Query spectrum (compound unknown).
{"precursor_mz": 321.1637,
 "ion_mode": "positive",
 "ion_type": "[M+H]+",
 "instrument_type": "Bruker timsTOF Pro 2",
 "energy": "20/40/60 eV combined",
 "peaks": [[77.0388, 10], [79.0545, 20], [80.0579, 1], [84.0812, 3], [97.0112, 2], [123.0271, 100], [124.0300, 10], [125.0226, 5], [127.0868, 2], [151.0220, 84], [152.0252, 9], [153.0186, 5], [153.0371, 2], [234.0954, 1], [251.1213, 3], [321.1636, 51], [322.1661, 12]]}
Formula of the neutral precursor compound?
C17H24N2O2S
Report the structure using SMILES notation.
CC(C)C(=O)NC1CCN(C(=O)c2sccc2C2CC2)CC1
